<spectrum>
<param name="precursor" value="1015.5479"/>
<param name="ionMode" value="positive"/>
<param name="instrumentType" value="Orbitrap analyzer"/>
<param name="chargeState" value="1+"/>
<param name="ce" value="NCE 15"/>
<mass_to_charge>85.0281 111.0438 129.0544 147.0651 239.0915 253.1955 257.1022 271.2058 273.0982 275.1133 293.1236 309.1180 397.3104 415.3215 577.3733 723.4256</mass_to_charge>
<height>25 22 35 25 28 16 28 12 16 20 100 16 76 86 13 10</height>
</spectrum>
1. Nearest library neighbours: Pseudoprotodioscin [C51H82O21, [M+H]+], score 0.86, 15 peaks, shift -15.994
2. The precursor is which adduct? [M+H]+
3. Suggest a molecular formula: C51H82O20
4. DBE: 11
5. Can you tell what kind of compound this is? Lipids and lipid-like molecules > Steroids and steroid derivatives
6. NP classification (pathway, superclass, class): Terpenoids > Steroids
7. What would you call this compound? Formosanin C
8. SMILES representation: CC1CCC2(OC1)OC1CC3C4CC=C5CC(OC6OC(CO)C(OC7OC(C)C(OC8OC(C)C(O)C(O)C8O)C(O)C7O)C(O)C6OC6OC(C)C(O)C(O)C6O)CCC5(C)C4CCC3(C)C1C2C
9. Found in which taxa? Paris polyphylla, Trachycarpus wagnerianus, Trachycarpus fortunei and others
